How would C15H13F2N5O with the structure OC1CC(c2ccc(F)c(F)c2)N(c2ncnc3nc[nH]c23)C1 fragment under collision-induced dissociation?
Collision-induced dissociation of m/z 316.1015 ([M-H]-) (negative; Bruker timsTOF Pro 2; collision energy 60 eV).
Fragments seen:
92.0244 / 38
106.0286 / 21
117.0214 / 55
119.0347 / 11 C5H3N4-
132.0315 / 67 C5H2N5-
133.0394 / 100
134.0478 / 23
146.0475 / 23 C6H4N5-
284.0713 / 12
Ion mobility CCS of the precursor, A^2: 177.0
